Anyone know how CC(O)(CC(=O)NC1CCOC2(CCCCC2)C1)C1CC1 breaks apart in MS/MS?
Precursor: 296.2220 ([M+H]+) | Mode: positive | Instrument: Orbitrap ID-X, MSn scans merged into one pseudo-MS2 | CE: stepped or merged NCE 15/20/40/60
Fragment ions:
ProductMz  abundance  annotation
55.054     274        C4H7+
56.049     101        C3H6N+
67.054     330        C5H7+
71.049     82         C4H7O+
74.060     246        C3H8NO+
79.054     195        C6H7+
81.070     256        C6H9+
83.085     132        C6H11+
84.081     150        C5H10N+
91.054     69         C7H7+
93.070     219        C7H9+
107.085    147        C8H11+
109.065    67         C7H9O+
109.101    85         C8H13+
126.091    245        C7H12NO+
135.117    220        C10H15+
153.127    182        C10H17O+
182.118    163        C10H16NO2+
196.133    243        C11H18NO2+
278.212    1000       C17H28NO2+
